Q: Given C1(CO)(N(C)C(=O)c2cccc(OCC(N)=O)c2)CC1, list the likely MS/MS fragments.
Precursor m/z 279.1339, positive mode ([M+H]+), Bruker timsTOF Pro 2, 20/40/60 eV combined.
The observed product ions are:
75.0239 52 C6H3+
77.0398 64 C6H5+
84.0818 71 C5H10N+
93.0345 74 C6H5O+
105.0348 86 C7H5O+
121.0294 174 C7H5O2+
133.0293 81 C8H5O2+
178.0511 999 C9H8NO3+
